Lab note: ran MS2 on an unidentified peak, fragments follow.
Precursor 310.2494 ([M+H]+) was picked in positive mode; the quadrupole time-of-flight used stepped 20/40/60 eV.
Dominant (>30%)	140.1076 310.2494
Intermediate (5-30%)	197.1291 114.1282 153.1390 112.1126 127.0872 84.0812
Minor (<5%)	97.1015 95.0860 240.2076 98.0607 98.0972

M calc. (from [M+H]+): 310.2494 - 1.0073 = 309.2421 Da
Note: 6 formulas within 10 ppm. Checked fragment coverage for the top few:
C10H31N9S -0.6 ppm, 22%
C17H31N3O2 +1.6 ppm, 100%
C12H32ClN7 +4.4 ppm, 21%
C10H28FN9O +6.6 ppm, 22%
C15H30F3N3 +9.5 ppm, 22%
m/z 240.2076 -> C13H26N3O+ (from C17H31N3O2); no match within C10H31N9S.
Fragment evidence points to C17H31N3O2; deviation +1.6 ppm, 4 rings plus double bonds.
Peak-by-peak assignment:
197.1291 C10H17N2O2+, loss of C7H15N
153.1390 C9H17N2+, loss of C8H15NO2
140.1076 C8H14NO+, loss of C9H18N2O
127.0872 C6H11N2O+, loss of C11H21NO
114.1282 C7H16N+, loss of C10H16N2O2
112.1126 C7H14N+, loss of C10H18N2O2
97.1015 C7H13+, loss of C10H19N3O2
95.0860 C7H11+, loss of C10H21N3O2
84.0812 C5H10N+, loss of C12H22N2O2; tetrahydropyridinium (piperidine type)
The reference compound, CC(C)C(=O)N1CCC(NC(=O)N2CCCCCCC2)CC1, has the formula C17H31N3O2.
